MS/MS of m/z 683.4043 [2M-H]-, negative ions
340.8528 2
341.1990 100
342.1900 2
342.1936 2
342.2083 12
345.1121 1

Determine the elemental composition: C19H26N4O2
Fragment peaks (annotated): 341.1990 C19H25N4O2-
MS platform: Bruker timsTOF Pro 2
Energy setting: 60 eV
Collision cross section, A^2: 256.6
